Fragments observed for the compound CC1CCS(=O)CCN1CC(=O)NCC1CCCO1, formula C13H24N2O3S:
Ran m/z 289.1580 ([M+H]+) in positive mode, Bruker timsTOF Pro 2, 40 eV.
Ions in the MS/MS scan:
strong (>30%): 87.027 102.092 114.092 116.054 128.108
medium (5-30%): 70.066 74.007 77.006 84.082 85.066 100.077 101.072 130.069 159.113 160.080 171.113 185.129
weak (<5%): 73.012 85.012 199.145
